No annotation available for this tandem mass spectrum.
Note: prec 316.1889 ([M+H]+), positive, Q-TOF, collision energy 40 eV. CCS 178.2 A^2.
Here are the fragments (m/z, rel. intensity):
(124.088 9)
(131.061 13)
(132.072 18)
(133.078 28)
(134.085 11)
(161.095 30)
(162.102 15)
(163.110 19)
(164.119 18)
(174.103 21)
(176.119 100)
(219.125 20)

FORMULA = C15H21N7O
SMILES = CCn1nncc1C(=O)N1CCCC1c1ccc(N(C)C)nn1
